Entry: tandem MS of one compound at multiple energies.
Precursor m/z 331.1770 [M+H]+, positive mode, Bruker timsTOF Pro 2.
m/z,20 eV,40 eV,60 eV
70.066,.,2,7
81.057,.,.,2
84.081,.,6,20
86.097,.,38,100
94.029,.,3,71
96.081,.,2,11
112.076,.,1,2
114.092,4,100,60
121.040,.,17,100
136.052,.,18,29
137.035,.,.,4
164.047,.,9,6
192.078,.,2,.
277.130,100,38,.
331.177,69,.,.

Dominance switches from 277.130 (C13H17N4O3+) to 86.097 (C5H12N+) across the collision energy range.
Fragments: 277.130 C13H17N4O3+, 136.052 C6H6N3O+, 121.040 C6H5N2O+, 114.092 C6H12NO+, 96.081 C6H10N+, 94.029 C5H4NO+, 86.097 C5H12N+, 84.081 C5H10N+
Formula: C17H22N4O3
Smiles: CC1CN(C)CC(c2nc(-c3cc(OC4CCC4)ccn3)no2)O1
Name: (2R,6R)-2-[3-(4-cyclobutoxypyridin-2-yl)-1,2,4-oxadiazol-5-yl]-4,6-dimethylmorpholine
